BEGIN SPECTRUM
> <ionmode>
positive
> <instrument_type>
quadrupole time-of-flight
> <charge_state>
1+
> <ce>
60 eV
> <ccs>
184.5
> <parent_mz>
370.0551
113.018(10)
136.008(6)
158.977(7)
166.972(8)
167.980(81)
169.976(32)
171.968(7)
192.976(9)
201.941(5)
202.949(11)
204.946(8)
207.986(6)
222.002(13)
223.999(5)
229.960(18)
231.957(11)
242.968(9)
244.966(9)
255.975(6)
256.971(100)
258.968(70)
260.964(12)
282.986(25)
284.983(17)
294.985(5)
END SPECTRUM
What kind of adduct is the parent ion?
[M+H]+
Molecular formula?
C16H17Cl2N3OS
What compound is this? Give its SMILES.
CNC(=O)C1CCN(c2nc(-c3cccc(Cl)c3Cl)cs2)CC1
